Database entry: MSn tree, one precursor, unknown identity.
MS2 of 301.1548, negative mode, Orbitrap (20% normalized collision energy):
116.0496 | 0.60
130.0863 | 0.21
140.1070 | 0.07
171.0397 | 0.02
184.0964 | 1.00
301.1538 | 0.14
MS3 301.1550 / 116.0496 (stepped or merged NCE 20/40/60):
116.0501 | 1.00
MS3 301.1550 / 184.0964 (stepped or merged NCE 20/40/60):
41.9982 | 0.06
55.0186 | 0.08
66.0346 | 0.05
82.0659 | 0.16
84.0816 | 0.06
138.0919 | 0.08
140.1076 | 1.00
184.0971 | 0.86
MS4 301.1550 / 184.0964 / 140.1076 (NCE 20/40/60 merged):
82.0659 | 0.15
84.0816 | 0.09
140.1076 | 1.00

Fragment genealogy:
C17H21N2O3-, minus C9H15NO3 gives C8H6N-
adduct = [M-H]-
formula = C17H22N2O3
smiles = CC(C)CC(NC(=O)CCn1ccc2ccccc21)C(=O)O
